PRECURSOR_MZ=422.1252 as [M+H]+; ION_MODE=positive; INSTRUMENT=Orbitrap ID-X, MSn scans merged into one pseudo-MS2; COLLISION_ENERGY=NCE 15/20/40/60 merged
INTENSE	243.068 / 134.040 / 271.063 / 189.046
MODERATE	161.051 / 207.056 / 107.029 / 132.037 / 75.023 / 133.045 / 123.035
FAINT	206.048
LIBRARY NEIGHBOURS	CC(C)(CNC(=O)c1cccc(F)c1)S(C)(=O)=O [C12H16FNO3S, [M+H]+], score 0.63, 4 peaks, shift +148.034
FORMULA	C21H16FN5O4
FRAGMENTS	271.063 C13H8FN4O2+, 243.068 C12H8FN4O+, 75.023 C6H3+
SMILES	O=C(Cn1ncn2nc(-c3ccc(F)cc3)cc2c1=O)Nc1ccc2c(c1)OCCO2
